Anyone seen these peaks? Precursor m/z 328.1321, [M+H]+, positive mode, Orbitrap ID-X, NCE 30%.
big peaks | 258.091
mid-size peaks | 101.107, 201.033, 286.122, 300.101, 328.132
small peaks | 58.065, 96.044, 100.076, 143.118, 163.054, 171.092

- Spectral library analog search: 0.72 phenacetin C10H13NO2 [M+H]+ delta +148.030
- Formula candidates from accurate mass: C14H21N3O4S (-1.4 ppm), C14H27ClFNS2 (-2.8 ppm), C13H19FN5O2P (-3.7 ppm), C15H22NO5P (+3.9 ppm), C18H13N7 (+4.8 ppm); 25 CHNOPSFCl formulas within 5 ppm
- Assigned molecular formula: C14H21N3O4S
- Identify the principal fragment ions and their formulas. 300.101 C12H18N3O4S+; 286.122 C12H20N3O3S+; 258.091 C10H16N3O3S+
- Functional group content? amide, sulfonamide, pyridine
- Identify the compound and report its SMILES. CCOc1ccncc1S(=O)(=O)N1CCCN(C(C)=O)CC1
